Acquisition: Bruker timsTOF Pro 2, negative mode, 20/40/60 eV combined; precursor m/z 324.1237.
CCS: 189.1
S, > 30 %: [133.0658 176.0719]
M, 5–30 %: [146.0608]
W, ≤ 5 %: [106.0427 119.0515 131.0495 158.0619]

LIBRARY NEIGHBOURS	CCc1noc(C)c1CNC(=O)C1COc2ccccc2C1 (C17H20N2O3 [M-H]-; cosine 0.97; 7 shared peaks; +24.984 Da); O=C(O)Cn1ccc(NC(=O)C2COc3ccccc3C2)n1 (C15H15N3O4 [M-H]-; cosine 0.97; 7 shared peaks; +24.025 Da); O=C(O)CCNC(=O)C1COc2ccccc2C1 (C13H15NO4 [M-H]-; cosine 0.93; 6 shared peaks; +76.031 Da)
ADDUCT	[M-H]-
CANDIDATE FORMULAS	C19H19NO4 (-1.3 ppm), C16H20FNO5 (-4.8 ppm), C12H24NO7P (+6.0 ppm), C11H20FN3O7 (+7.5 ppm), C12H19ClF3N5 (+8.8 ppm); 46 CHNOPSFCl formulas within 10 ppm
FORMULA	C19H19NO4
GROUPS	carboxylic acid; amide; benzene ring
SMILES	O=C(NCC(C(=O)O)c1ccccc1)C1COc2ccccc2C1
NAME	3-[(3,4-dihydro-2H-1-benzopyran-3-yl)formamido]-2-phenylpropanoic acid
